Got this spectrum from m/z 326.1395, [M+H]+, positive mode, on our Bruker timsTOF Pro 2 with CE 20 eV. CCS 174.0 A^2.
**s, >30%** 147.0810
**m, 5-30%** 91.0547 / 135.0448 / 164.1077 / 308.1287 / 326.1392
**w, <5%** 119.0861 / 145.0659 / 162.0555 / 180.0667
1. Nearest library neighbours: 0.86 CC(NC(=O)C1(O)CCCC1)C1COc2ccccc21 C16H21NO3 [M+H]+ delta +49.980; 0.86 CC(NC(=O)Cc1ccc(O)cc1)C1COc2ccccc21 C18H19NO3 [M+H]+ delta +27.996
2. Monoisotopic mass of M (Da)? 325.1314
3. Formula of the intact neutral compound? C19H19NO4
4. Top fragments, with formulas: 308.1287 C19H18NO3+; 164.1077 C10H14NO+; 147.0810 C10H11O+; 135.0448 C8H7O2+; 91.0547 C7H7+
5. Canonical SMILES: CC(NC(=O)Cc1cccc(C(=O)O)c1)C1COc2ccccc21
6. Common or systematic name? 3-({[1-(2,3-dihydro-1-benzofuran-3-yl)ethyl]carbamoyl}methyl)benzoic acid
